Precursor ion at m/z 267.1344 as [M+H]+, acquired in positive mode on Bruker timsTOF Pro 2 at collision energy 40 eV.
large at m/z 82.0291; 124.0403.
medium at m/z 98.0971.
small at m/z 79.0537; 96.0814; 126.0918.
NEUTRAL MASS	266.1267
PRECURSOR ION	C13H19N2O4+
FRAGMENTS	124.0403 C6H6NO2+; 98.0971 C6H12N+; 82.0291 C4H4NO+
FORMULA	C13H18N2O4
RDBE	6
GROUPS	carboxylic acid, amide, pyrrolidine
SMILES	Cc1noc(C)c1C(=O)N1CC(C)C(C)(C(=O)O)C1
